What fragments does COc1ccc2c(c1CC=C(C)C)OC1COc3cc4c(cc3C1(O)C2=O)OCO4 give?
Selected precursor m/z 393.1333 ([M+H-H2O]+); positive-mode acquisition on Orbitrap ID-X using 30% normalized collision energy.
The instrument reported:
ms2 = [(393.1340,64,"C23H21O6+"),(365.1391,15,"C22H21O5+"),(363.1230,100,"C22H19O5+"),(337.0711,23,"C19H13O6+"),(335.1284,70,"C21H19O4+"),(309.0765,65,"C18H13O5+"),(307.0607,6,"C18H11O5+"),(283.1332,3),(279.0656,4,"C17H11O4+"),(243.1021,4,"C15H15O3+"),(217.0863,4,"C13H13O3+"),(189.0549,5,"C11H9O3+"),(175.0394,4,"C10H7O3+"),(69.0697,4,"C5H9+")]
